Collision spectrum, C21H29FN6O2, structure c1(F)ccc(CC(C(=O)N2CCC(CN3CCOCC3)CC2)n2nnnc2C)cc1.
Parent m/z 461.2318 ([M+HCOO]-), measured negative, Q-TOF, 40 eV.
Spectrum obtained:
x = 134.040 | h = 100 | id = C8H5FN-
x = 109.047 | h = 50 | id = C7H6F-
x = 109.042 | h = 10
Ion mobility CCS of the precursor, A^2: 212.0
